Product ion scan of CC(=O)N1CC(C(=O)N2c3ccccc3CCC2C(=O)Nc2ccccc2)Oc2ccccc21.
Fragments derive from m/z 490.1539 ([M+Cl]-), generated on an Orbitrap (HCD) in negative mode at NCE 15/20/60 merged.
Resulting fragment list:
(92.050; 60) C6H6N-
(108.045; 15) C6H6NO-
(150.056; 9) C8H8NO2-
(251.119; 100) C16H15N2O-
(454.178; 12) C27H24N3O4-
(490.156; 7)
